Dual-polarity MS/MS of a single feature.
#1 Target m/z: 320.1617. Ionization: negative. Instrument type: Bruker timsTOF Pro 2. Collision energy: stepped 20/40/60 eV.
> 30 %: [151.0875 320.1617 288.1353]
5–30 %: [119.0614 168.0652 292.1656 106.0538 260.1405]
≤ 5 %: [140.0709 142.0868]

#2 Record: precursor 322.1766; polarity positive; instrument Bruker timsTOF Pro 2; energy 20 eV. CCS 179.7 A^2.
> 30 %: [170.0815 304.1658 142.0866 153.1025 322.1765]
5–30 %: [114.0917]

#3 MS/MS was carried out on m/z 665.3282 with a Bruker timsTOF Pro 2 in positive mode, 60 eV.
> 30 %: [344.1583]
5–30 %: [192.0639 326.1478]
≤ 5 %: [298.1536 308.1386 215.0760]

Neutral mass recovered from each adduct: 321.1690 from 320.1617 as [M-H]-, 321.1693 from 322.1766 as [M+H]+, 321.1695 from 665.3282 as [2M+Na]+.
From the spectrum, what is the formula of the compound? C16H23N3O4
Which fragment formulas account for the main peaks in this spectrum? from the [M+H]+ precursor, 304.1658 C16H22N3O3+, 170.0815 C8H12NO3+, 153.1025 C8H13N2O+, 142.0866 C7H12NO2+, 114.0917 C6H12NO+
Annotation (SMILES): c1(NC(=O)CN2CCCCC(O)C2=O)cc(CCOC)ccn1
